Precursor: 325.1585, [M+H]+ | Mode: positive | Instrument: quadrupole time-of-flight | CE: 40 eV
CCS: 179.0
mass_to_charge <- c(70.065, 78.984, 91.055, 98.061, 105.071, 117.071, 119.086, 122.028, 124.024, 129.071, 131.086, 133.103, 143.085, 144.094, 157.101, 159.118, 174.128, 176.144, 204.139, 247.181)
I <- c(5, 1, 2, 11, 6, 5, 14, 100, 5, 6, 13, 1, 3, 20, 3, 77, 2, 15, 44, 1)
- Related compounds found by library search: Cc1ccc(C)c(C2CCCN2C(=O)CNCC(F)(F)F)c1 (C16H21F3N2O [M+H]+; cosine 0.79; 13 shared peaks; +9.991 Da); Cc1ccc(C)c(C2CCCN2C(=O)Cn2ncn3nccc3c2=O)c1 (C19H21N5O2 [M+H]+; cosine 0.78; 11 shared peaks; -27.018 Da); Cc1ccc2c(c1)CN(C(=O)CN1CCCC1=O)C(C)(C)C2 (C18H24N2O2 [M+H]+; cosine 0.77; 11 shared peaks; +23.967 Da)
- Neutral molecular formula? C16H24N2O3S
- Informative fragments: 70.065 = pyrrolinium (proline/pyrrolidine immonium)
- Proposed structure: Cc1ccc(C2CCN(C(=O)CN(C)S(C)(=O)=O)C2)c(C)c1
